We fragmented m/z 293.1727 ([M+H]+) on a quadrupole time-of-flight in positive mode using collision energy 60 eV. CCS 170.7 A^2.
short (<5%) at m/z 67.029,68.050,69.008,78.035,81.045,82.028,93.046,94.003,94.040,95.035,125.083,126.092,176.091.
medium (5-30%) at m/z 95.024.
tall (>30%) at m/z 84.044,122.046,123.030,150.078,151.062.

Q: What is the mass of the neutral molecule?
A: 292.1648
Q: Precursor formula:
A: C13H21N6O2+
Q: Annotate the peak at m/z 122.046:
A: C4H4N5+
Q: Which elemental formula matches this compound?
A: C13H20N6O2
Q: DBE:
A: 7
Q: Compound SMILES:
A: CC(C)N1CCC(NC(=O)c2nc3n(n2)CCCN3)C1=O
Q: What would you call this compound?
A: N-[2-oxo-1-(propan-2-yl)pyrrolidin-3-yl]-4H,5H,6H,7H-[1,2,4]triazolo[1,5-a]pyrimidine-2-carboxamide
